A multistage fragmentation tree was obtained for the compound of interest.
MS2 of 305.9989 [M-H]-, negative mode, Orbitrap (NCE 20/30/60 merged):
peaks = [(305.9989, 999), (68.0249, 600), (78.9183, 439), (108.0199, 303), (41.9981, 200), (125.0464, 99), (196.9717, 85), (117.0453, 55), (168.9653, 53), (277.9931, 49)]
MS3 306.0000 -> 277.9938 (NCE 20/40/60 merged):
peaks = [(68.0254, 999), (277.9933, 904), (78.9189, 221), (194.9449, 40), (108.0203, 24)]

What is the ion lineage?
C11H9BrN5O- -(N2)-> C11H9BrN3O-
formula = C11H10BrN5O
smiles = O=C(Cn1cncn1)NN=Cc1cccc(Br)c1
